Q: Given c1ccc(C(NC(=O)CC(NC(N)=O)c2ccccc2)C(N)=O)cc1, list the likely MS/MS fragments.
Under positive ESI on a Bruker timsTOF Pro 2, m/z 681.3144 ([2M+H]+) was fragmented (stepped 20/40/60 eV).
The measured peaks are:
# HIGH, 30-100%
106.065 [C7H8N+],134.061 [C8H8NO+],149.071 [C8H9N2O+],191.082 [C10H11N2O2+],324.136 [C18H18N3O3+],341.162 [C18H21N4O3+]
# MID, 5-30%
177.065 [C9H9N2O2+]
